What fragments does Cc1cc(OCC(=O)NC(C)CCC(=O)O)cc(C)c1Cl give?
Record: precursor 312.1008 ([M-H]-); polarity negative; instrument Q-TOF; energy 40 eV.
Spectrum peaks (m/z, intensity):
[210.105, 3.7]; [194.075, 2.7]; [155.027, 100.0]; [154.043, 22.2]; [116.071, 7.6]; [98.061, 2.4]
CCS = 174.0
